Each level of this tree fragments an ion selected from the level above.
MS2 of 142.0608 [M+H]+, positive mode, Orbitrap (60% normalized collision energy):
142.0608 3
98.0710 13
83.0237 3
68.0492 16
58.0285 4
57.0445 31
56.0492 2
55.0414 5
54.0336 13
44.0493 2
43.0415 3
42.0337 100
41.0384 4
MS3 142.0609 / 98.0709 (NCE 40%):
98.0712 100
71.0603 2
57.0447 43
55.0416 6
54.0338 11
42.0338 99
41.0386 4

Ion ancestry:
C5H8N3O2+, minus CO2 gives C4H8N3+
FORMULA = C5H7N3O2
SMILES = Cc1nnn(C)c1C(=O)O
NAME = 1,4-dimethyl-1-1,2,3-triazole-5-carboxylic acid
